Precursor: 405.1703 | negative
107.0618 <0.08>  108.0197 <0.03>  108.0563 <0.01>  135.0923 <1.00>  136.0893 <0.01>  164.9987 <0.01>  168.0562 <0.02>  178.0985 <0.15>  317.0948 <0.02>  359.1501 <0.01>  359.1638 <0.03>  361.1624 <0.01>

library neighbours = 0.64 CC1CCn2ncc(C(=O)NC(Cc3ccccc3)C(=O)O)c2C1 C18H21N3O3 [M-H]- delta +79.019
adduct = [M+HCOO]-
neutral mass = 360.1717
formula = C19H25ClN4O
neutral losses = CH2O2 (formic acid from the adduct) to 359.1638
smiles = C(CNC(=O)Cc1n[nH]c2c1CCCC2)(c1ccccc1Cl)N(C)C
instrument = Bruker timsTOF Pro 2
collision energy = 40 eV
ccs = 201.4
